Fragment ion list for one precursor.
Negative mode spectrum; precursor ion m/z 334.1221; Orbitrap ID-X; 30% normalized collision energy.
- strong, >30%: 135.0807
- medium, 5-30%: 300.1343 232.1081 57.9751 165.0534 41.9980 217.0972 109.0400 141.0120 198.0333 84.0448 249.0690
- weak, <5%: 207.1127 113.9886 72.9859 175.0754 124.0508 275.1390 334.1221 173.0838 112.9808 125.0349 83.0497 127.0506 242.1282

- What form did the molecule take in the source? [M-H]-
- Neutral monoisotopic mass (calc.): 335.1304
- Write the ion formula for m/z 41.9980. CNO-
- From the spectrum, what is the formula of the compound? C16H21N3O3S
- Number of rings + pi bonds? 8
- Which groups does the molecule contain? amide; benzene ring
- Structure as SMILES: CC(C)c1ccc(OCC(=O)NNC(=S)NC(=O)C2CC2)cc1
